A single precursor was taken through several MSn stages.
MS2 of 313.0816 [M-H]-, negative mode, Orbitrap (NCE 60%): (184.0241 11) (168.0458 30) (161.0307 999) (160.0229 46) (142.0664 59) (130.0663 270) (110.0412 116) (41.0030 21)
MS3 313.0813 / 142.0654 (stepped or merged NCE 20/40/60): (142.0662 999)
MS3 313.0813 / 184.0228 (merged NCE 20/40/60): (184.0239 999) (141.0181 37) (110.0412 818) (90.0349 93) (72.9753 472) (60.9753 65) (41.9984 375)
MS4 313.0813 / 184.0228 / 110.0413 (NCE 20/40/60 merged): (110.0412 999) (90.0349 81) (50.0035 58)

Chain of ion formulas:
C17H14FN2OS-, minus C6H8FNO gives C11H6NS-
{"formula": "C17H15FN2OS", "smiles": "c1(F)ccc(NC(=O)CSc2c(C)[nH]c3ccccc23)cc1"}
